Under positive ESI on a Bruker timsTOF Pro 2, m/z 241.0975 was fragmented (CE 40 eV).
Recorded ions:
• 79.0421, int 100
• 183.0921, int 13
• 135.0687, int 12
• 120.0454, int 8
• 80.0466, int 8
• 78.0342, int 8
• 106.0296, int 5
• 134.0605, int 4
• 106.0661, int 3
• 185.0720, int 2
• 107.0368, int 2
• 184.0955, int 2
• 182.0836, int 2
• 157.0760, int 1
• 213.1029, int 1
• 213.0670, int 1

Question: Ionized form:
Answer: [M+H]+
Question: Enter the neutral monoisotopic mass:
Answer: 240.0899
Question: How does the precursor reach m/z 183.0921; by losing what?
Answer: C2H2O2
Question: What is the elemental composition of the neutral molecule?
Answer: C14H12N2O2
Question: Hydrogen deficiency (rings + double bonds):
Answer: 10
Question: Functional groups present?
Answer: amide, benzene ring, pyridine
Question: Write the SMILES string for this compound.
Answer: O=C(c1ccncc1)N1CCOc2ccccc21
